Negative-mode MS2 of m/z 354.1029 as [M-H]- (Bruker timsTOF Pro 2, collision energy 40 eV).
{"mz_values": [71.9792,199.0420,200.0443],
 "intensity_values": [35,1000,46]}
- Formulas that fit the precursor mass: C17H17N5O2S (-0.3 ppm), C15H11F2N9 (-1.0 ppm), C9H21F3N3O6P (-5.2 ppm), C11H22ClN5O4S (+5.8 ppm), C13H18F4N3O2P (+8.2 ppm); 83 CHNOPSFCl formulas within 10 ppm
- What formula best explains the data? C17H17N5O2S
- Proposed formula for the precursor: C17H16N5O2S-
- Which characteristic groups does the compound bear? nitrile; thioether; pyridine
- Structure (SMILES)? N#Cc1c(CSc2n[nH]c(=O)n2CC2CCCO2)cn2ccccc12
